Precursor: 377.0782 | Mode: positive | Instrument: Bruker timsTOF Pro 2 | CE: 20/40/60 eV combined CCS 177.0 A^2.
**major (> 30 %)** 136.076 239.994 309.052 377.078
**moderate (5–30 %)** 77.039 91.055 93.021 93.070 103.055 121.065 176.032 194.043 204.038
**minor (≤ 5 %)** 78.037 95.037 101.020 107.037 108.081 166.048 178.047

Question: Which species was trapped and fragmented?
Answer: [M+H]+
Question: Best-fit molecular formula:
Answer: C15H15F3N2O4S
Question: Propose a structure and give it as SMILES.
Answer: O=S(=O)(c1ccc(OCC(F)(F)F)nc1)N1CCCC1c1ccco1
